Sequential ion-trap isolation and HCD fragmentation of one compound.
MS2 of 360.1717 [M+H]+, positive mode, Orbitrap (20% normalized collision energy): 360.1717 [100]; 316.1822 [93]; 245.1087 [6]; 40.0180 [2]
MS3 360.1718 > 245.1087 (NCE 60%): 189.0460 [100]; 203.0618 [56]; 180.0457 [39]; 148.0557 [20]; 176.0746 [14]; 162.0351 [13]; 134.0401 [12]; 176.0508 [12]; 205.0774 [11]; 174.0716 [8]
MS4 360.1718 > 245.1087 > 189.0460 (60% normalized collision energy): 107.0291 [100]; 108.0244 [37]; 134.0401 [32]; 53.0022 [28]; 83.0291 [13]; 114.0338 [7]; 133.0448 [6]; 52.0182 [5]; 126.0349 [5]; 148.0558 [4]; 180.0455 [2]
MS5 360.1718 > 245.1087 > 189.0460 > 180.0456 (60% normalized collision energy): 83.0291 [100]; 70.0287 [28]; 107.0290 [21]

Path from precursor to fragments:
C19H23FN3O3+ -(C5H9NO2)-> C14H14FN2O+ -(C4H8)-> C10H6FN2O+
{"formula": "C19H22FN3O3", "class": "Organoheterocyclic compounds > Quinolines and derivatives > Quinoline carboxylic acids", "smiles": "CCN1CCN(c2cc3c(cc2F)c(=O)c(C(=O)O)cn3C2CC2)CC1", "name": "Enrofloxacin"}
